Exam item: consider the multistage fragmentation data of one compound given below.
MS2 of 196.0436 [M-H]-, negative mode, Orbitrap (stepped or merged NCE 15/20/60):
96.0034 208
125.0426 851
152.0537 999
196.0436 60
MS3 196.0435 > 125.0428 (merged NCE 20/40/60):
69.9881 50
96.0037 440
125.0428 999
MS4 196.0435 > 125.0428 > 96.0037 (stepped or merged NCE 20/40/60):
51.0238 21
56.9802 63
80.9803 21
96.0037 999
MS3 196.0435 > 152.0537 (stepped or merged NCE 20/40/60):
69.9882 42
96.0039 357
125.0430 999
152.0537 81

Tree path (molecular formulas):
C9H10NO2S- -(CO2)-> C8H10NS-
Formula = C9H11NO2S
Smiles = O=C(O)c1scnc1C1CCCC1
Name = 4-cyclopentyl-1,3-thiazole-5-carboxylic acid
